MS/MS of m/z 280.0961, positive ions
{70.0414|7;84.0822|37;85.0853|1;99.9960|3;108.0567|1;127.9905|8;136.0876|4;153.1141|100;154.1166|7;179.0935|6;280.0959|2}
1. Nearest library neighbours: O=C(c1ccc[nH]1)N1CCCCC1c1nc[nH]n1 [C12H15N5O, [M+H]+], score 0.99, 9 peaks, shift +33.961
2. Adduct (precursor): [M+H]+
3. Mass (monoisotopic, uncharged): 279.0887
4. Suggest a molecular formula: C12H14ClN5O
5. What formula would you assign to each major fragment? 179.0935 C8H11N4O+; 153.1141 C7H13N4+; 136.0876 C7H10N3+; 127.9905 C5H3ClNO+; 99.9960 C4H3ClN+; 84.0822 C5H10N+; 70.0414 C2H4N3+
6. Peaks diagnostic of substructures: 84.0822 = tetrahydropyridinium (piperidine type)
7. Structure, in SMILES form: O=C(c1cc(Cl)c[nH]1)N1CCCCC1c1nc[nH]n1
8. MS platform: Bruker timsTOF Pro 2
9. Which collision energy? stepped 20/40/60 eV
10. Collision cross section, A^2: 161.4
